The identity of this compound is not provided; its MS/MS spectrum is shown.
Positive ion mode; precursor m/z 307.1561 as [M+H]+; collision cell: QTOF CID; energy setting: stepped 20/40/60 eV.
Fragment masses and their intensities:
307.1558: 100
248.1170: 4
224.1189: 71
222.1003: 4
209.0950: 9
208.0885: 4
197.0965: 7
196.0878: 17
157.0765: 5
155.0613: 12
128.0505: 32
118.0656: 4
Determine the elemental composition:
C18H18N4O
List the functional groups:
aniline nitrogen, benzene ring, pyrrolidine
SMILES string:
Cc1cc(C2CCCN2c2cncc(-c3ccccc3)n2)no1
